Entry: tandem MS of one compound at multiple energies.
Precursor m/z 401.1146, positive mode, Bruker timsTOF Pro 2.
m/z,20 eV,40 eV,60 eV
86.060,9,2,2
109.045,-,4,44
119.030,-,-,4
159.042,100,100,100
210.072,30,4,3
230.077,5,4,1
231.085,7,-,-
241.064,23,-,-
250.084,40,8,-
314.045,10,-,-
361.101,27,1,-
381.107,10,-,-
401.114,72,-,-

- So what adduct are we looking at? [M+H]+
- Give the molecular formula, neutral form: C18H19F3N2O3S
- What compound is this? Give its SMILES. O=S(=O)(c1cccc(NCc2ccccc2C(F)(F)F)c1)N1CCOCC1
